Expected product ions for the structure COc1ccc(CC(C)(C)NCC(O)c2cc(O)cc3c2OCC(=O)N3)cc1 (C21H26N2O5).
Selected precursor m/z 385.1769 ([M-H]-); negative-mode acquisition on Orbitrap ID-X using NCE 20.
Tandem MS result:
385.1756,100 "C21H25N2O5-";
343.1649,34 "C19H23N2O4-";
175.0268,9 "C9H5NO3-";
176.0347,2 "C9H6NO3-";
249.0768,2
